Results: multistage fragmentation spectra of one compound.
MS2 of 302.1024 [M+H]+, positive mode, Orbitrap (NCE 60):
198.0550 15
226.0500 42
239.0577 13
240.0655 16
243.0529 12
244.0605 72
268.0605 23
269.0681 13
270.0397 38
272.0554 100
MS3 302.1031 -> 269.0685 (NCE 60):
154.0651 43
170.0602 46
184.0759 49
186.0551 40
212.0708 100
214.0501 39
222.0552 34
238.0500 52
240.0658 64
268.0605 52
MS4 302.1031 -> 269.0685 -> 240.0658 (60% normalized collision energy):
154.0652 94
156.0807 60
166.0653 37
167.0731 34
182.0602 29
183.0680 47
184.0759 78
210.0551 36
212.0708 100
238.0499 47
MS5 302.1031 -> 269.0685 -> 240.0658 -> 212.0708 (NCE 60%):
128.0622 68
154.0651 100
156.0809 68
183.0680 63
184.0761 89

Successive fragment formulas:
C16H16NO5+ -(CH5O)-> C15H11NO4+ -(CHO)-> C14H10NO3+ -(CO)-> C13H10NO2+
FORMULA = C16H15NO5
CLASS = Quinolines and derivatives / Benzoquinolines
NP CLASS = Alkaloids; Anthranilic acid alkaloids; Acridone alkaloids
SMILES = COc1cc2c(c(O)c1OC)c(=O)c1cccc(O)c1n2C
NAME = 1,5-dihydroxy-2,3-dimethoxy-10-methyl-9-acridone
